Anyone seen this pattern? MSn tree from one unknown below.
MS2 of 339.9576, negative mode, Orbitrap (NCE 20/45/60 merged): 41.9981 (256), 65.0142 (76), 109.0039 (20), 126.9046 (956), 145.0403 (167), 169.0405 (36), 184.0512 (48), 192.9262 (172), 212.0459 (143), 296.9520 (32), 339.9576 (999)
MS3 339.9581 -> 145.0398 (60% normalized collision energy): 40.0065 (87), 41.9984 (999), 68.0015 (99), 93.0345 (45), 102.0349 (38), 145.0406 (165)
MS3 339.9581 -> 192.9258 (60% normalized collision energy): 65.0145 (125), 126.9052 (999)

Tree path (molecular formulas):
C11H7IN3O2- -(C8H5NO2)-> C3H2IN2-
adduct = [M-H]-
formula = C11H8IN3O2
smiles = O=C(Nc1[nH]c(=O)ncc1I)c1ccccc1
